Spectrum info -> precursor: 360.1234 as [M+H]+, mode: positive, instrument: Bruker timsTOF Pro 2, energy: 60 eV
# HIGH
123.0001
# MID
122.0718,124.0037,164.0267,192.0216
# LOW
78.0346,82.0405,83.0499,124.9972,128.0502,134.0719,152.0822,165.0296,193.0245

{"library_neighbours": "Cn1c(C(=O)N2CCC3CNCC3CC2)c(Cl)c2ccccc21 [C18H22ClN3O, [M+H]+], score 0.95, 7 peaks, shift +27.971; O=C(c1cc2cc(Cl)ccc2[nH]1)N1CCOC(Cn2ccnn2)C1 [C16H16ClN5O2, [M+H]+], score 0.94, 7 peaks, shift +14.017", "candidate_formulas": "C17H18ClN5O2 (+3.4 ppm), C12H24ClFN3O4P (-4.4 ppm), C13H24Cl2FN3O3 (-4.9 ppm), C14H28Cl2NO3P (-6.3 ppm), C17H15F2N5O2 (-9.1 ppm); 88 CHNOPSFCl formulas within 10 ppm", "formula": "C17H18ClN5O2", "smiles": "Cn1c(C(=O)NCC2CCOC2c2ncn[nH]2)c(Cl)c2ccccc21"}
